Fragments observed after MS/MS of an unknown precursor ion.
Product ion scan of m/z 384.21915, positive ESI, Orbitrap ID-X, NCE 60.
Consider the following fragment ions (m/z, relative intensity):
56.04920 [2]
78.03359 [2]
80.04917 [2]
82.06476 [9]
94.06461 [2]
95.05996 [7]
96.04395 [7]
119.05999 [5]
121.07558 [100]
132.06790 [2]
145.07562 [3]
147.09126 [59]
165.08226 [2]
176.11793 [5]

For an [M+H]+ ion, the uncharged species has mass 384.21915 - 1.0073 = 383.2119 Da.
Elemental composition C21H26FN5O (-0.7 ppm, RDBE 11), picked from 21 formulas within 5 ppm.
The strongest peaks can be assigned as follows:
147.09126 C9H11N2+, loss of C12H16FN3O
121.07558 C7H9N2+, loss of C14H18FN3O
96.04395 C5H6NO+, loss of C16H21FN4
95.05996 C5H7N2+, loss of C16H20FN3O
82.06476 C5H8N+, loss of C16H19FN4O
Fragment-to-structure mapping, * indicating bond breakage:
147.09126 *CCN(CC*)c1ccccn1
Final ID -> CN1CCCN(C(=O)CN2CCN(c3ccccn3)CC2)c2ccc(F)cc21 | C21H26FN5O
